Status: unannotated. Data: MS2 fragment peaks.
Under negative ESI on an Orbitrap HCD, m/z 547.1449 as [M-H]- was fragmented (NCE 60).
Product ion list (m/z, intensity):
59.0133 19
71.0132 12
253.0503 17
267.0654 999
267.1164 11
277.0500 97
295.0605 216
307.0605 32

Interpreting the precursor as [M-H]- gives M = 547.1449 + 1.0073, i.e. 548.1522 Da.
Formula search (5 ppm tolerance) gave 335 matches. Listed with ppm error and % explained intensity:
C24H29F4N2O4PS 0.0 ppm, 99%
C26H27F2N2O7P -0.4 ppm, 99%
C24H24N10O2S2 -0.6 ppm, 99%
C26H28O13 -1.5 ppm, 98%
Result: C26H28O13 (-1.5 ppm, RDBE 13). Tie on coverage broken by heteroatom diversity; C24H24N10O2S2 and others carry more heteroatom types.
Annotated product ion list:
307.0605 C18H11O5-, loss of C8H16O8
295.0605 C17H11O5-, loss of C9H16O8
277.0500 C17H9O4-, loss of C9H18O9
267.0654 C16H11O4-, loss of C10H16O9
State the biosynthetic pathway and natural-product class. Shikimates and Phenylpropanoids > Isoflavonoids
The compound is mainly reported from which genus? Pueraria
Output: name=Puerarin 6''-O-xyloside; formula=C26H28O13; smiles=O=c1c(-c2ccc(O)cc2)coc2c(C3OC(COC4OCC(O)C(O)C4O)C(O)C(O)C3O)c(O)ccc12
